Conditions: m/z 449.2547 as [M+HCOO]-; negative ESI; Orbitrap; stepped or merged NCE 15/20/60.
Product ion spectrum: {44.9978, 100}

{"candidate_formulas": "C24H36O5 (+0.6 ppm), C17H36N6O3S (-1.1 ppm), C14H34F2N6O5 (+1.5 ppm); 21 CHNOPSFCl formulas within 5 ppm", "formula": "C24H36O5", "name": "lovastatin", "smiles": "O(C(=O)C(C)CC)C1CC(C)C=C2C=CC(C)C(CCC3CC(O)CC(=O)O3)C21"}
